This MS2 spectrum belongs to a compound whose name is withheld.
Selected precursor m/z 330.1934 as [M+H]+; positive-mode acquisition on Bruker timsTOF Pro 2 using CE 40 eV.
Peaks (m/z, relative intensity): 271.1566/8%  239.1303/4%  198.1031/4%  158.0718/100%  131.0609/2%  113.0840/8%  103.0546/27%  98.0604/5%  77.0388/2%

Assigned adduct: [M+H]+. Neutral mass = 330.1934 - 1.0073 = 329.1861 Da.
Accurate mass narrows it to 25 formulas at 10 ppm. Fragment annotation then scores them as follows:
C14H24FN5O3 -0.6 ppm, 36%
C15H28N3O3P -2.1 ppm, 34%
C17H23N5O2 +2.9 ppm, 100%
C12H24ClN9 +5.5 ppm, 31%
C22H23N3 -9.3 ppm, 84%
Under C17H23N5O2, m/z 271.1566 reads as C15H19N4O+; under C22H23N3 it has no valid formula.
Highest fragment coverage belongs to C17H23N5O2, which deviates by +2.9 ppm and has RDBE 9.
Formulas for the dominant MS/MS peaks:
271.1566 C15H19N4O+, loss of C2H5NO
239.1303 C14H15N4+, loss of C3H9NO2
198.1031 C12H12N3+, loss of C5H12N2O2
158.0718 C9H8N3+, loss of C8H16N2O2
98.0604 C5H8NO+, loss of C12H16N4O
The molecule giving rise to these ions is CNC(=O)C1(COC)CCCN1Cc1cnn(-c2ccccc2)n1 (C17H23N5O2).
